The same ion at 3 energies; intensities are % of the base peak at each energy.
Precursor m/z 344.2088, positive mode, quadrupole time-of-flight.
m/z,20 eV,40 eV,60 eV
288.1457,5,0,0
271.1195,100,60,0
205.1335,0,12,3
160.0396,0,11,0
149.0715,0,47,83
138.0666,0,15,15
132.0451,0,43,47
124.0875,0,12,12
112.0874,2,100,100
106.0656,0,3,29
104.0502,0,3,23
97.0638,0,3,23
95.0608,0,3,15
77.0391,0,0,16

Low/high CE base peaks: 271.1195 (C14H15N4O2+) / 112.0874 (C5H10N3+).
{"adduct": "[M+H]+", "formula": "C18H25N5O2", "smiles": "Cc1cc(NC(=O)CNc2ccc(C(=O)NC(C)(C)C)cc2)n(C)n1"}
